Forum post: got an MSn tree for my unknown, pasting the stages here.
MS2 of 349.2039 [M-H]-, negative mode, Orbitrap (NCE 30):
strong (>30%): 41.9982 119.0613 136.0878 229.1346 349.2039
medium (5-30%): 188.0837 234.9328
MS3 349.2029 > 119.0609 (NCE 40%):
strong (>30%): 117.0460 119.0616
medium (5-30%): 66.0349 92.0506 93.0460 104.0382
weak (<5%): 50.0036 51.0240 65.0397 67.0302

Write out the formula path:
C21H25N4O- -(C14H18N2O)-> C7H7N2-
1. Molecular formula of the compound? C21H26N4O
2. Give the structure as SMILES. O=C(NC1CCc2nc[nH]c2C1)NC1C2CCC1Cc1ccccc1C2
3. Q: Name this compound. 1-(4,5,6,7-tetrahydro-1H-1,3-benzodiazol-5-yl)-3-{tricyclo[8.2.1.0,3,8]trideca-3,5,7-trien-13-yl}urea
